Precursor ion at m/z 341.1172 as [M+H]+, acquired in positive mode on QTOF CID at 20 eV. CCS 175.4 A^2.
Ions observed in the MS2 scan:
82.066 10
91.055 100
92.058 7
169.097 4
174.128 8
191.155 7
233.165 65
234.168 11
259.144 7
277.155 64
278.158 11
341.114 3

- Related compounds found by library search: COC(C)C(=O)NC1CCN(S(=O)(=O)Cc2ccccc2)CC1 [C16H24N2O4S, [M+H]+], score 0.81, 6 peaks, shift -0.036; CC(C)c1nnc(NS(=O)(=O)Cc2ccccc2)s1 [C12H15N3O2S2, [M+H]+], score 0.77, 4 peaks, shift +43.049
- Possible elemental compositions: C15H18ClFN4O2 (-0.9 ppm), C15H20N2O5S (+1.9 ppm), C11H13F5N6O (+8.3 ppm); 83 CHNOPSFCl formulas within 10 ppm
- Assigned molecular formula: C15H20N2O5S
- Major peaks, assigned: 169.097 C8H13N2O2+; 91.055 C7H7+; 82.066 C5H8N+
- Record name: 2-[(1-phenylmethanesulfonylpiperidin-4-yl)carbamoyl]acetic acid
- Top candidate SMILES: C(C(=O)O)C(=O)NC1CCN(S(=O)(=O)Cc2ccccc2)CC1
